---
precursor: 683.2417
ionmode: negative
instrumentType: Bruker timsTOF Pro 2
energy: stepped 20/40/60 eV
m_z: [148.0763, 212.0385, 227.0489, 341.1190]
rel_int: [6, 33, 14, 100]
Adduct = [2M-H]-
Neutral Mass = 342.1249
Formula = C15H22N2O5S
Smiles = CC(=O)Nc1cc(S(=O)(=O)NC(CC(C)C)C(=O)O)ccc1C
Name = 2-(3-acetamido-4-methylbenzenesulfonamido)-4-methylpentanoic acid
